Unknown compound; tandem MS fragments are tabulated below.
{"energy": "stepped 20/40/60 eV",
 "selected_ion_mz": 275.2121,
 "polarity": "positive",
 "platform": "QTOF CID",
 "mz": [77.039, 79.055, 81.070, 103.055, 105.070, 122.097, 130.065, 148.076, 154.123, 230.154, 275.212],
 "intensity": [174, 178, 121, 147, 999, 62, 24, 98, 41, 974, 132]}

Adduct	[M+H]+
Formula	C17H26N2O
Groups	amide, tertiary amine, benzene ring
Name	3-(dimethylamino)-N-(2-phenylethyl)cyclohexane-1-carboxamide
Smiles	CN(C)C1CCCC(C(=O)NCCc2ccccc2)C1
